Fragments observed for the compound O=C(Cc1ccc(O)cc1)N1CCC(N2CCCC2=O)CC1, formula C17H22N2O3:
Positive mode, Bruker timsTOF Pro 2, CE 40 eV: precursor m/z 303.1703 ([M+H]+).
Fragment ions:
169.135 54 C9H17N2O+
152.108 28 C9H14NO+
124.076 13 C7H10NO+
107.050 100 C7H7O+
86.061 5 C4H8NO+
84.081 45 C5H10N+
77.039 5 C6H5+
Collision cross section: 171.5
